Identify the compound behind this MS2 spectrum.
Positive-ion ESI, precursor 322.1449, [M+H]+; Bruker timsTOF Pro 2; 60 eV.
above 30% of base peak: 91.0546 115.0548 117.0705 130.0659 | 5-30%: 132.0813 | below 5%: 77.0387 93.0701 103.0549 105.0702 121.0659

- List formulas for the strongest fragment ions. 132.0813 C9H10N+; 130.0659 C9H8N+; 117.0705 C9H9+; 115.0548 C9H7+; 105.0702 C8H9+; 103.0549 C8H7+; 91.0546 C7H7+
- Determine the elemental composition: C20H19NO3
- What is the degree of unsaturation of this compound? 12
- SMILES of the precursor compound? c1ccc2c(c1)CN(C(=O)C1Cc3ccccc3C1)CC2C(=O)O
